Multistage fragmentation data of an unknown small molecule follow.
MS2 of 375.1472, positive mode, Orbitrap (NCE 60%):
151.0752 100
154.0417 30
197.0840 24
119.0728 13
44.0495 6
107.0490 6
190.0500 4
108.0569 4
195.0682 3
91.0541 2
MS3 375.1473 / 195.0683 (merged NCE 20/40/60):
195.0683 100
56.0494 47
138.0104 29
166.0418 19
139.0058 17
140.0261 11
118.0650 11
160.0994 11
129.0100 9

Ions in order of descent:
C20H24ClN2O3+, minus C10H12O3 gives C10H12ClN2+
Adduct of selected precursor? [M+H]+. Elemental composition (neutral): C20H23ClN2O3. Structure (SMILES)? O(C)c1cc(CC(=O)N2CCN(c3ccc(Cl)cc3)CC2)ccc1OC.
